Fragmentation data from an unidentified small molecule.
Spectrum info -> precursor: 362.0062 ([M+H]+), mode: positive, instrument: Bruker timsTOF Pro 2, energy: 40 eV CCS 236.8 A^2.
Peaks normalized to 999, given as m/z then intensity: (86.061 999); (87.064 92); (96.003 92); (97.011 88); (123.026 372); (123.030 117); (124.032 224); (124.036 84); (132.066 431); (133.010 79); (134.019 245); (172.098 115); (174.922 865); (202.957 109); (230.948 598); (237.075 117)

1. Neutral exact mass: 360.9983
2. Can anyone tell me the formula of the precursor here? C13H17BrNO4S+
3. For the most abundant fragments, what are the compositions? 230.948 C8H8BrOS+; 174.922 C5H4BrS+; 132.066 C5H10NO3+; 123.026 C7H7S+; 86.061 C4H8NO+
4. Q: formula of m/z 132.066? C5H10NO3+
5. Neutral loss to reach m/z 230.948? C5H9NO3
6. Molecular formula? C13H16BrNO4S
7. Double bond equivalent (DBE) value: 6
8. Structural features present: carboxylic acid; amide; morpholine; thiophene; aryl bromide
9. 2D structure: O=C(O)C1CN(C(=O)CCCc2ccc(Br)s2)CCO1
10. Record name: 4-[4-(5-bromothiophen-2-yl)butanoyl]morpholine-2-carboxylic acid
